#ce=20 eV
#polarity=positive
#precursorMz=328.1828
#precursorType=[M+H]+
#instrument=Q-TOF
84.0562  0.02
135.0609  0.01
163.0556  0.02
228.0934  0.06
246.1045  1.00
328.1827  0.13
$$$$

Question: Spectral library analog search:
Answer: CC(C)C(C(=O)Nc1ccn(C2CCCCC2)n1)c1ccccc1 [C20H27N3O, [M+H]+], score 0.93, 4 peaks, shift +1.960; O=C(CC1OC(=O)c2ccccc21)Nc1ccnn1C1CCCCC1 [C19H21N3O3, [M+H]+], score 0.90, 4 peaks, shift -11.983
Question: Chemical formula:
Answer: C19H22FN3O
Question: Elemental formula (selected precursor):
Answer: C19H23FN3O+
Question: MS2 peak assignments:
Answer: 246.1045 C13H13FN3O+, 228.0934 C13H11FN3+
Question: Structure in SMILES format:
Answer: O=C(Nc1ccnn1C1CCCCC1)C1CC1c1cccc(F)c1
Question: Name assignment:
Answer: N-(1-cyclohexyl-1H-pyrazol-5-yl)-2-(3-fluorophenyl)cyclopropane-1-carboxamide
